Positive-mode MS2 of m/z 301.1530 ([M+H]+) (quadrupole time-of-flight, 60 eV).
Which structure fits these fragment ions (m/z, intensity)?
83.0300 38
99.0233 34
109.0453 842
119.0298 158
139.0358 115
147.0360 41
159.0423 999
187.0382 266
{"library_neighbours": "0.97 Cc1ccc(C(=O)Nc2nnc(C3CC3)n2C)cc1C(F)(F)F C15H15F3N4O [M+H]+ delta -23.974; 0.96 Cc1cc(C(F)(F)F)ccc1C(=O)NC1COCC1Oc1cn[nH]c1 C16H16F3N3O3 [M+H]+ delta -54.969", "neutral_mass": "300.1449", "formula": "C15H19F3N2O", "precursor_ion": "C15H20F3N2O+", "fragments": "187.0382 C9H6F3O+; 159.0423 C8H6F3+; 139.0358 C8H5F2+; 99.0233 C8H3+", "smiles": "Cc1ccc(C(=O)N(C)C2(CN)CCC2)cc1C(F)(F)F"}
